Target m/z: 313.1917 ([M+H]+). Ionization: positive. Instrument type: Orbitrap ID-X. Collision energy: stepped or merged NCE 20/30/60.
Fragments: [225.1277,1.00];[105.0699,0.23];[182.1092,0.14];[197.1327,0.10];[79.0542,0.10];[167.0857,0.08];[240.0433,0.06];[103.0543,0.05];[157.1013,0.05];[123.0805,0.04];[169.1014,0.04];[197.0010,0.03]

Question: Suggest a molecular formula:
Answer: C19H24N2O2
Question: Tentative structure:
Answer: Cc1cc(C)cc(Oc2ccc(CNC(=O)C(C)N)cc2C)c1
